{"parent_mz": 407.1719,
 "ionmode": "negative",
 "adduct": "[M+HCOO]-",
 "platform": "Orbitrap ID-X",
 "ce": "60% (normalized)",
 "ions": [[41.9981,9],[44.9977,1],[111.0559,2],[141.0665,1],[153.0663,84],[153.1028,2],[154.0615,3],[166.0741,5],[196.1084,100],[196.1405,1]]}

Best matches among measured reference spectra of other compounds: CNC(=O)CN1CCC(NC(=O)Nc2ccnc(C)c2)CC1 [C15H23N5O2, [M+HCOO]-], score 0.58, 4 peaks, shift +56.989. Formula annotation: C18H23FN4O3. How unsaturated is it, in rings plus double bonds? 9. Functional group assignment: imide, urea, benzene ring, pyrrolidine, aryl fluoride. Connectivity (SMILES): C(C)(C)N1C(=O)NC2(CCN(C(=O)Nc3ccc(CC)c(F)c3)C2)C1=O.
